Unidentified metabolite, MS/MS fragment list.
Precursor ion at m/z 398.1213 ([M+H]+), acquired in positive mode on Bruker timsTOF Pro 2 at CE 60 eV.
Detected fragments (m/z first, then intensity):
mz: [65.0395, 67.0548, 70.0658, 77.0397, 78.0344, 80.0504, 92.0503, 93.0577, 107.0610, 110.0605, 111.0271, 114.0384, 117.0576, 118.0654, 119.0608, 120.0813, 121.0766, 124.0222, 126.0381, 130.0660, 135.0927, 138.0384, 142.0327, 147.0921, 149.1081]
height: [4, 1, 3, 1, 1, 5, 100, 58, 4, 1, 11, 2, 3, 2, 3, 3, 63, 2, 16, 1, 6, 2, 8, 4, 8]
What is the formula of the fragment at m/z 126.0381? C6H8NS+. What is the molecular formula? C17H23N3O4S2. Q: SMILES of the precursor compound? CC(=O)NC(C)c1ccc(S(=O)(=O)N(CCCO)Cc2ccccn2)s1.
